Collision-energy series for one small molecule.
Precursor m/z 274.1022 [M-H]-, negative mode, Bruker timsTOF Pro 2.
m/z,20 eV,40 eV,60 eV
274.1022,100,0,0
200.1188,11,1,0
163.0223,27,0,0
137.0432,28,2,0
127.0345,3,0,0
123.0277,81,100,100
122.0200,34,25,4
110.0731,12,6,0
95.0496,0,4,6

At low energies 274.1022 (C14H16N3OS-) dominates the spectrum; 123.0277 (C7H7S-) does so at high energies.
Fragment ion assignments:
163.0223 C9H7OS-, 137.0432 C8H9S-, 123.0277 C7H7S-, 122.0200 C7H6S-, 110.0731 C5H8N3-
Composition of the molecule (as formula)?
C14H17N3OS
Elucidated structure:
c1(C)cc(NC(=O)CSc2ccccc2C)n(C)n1
What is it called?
N-(1,3-dimethyl-1H-pyrazol-5-yl)-2-[(2-methylphenyl)sulfanyl]acetamide
